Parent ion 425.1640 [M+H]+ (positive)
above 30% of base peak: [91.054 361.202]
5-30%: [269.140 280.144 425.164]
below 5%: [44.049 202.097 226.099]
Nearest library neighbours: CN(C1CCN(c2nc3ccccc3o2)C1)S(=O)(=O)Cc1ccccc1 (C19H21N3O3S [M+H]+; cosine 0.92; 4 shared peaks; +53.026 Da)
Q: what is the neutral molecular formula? C22H24N4O3S
Deduced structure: N#Cc1cc2c(nc1N1CC3CN(S(=O)(=O)Cc4ccccc4)CC3C1)CCOC2
MS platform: Orbitrap ID-X
CE: NCE 30%
